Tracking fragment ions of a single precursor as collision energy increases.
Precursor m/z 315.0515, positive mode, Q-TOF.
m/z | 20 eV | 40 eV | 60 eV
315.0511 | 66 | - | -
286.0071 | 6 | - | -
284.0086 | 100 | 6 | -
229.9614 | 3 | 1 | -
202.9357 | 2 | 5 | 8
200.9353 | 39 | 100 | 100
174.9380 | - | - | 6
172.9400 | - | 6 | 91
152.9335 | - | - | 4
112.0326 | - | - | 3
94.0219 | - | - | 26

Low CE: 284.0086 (C12H12BrFNO+) most intense. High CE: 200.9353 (C7H3BrFO+) most intense.
Ionization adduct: [M+H]+. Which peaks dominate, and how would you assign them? 284.0086 C12H12BrFNO+; 200.9353 C7H3BrFO+; 172.9400 C6H3BrF+; 94.0219 C6H3F+. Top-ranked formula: C13H16BrFN2O. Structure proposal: CNC1CCCN(C(=O)c2cc(Br)ccc2F)C1.
